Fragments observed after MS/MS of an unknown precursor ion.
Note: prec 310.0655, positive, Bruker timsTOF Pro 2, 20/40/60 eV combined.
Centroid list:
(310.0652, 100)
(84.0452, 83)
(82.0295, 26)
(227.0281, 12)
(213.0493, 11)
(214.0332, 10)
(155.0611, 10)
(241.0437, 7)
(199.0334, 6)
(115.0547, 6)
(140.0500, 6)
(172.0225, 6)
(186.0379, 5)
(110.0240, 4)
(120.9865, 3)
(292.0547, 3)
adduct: [M+H]+
formula: C16H11N3O2S
smiles: Cc1cc(C(=O)Nc2sc(-c3ccccc3)cc2C#N)on1
name: N-(3-cyano-5-phenylthiophen-2-yl)-3-methyl-1,2-oxazole-5-carboxamide
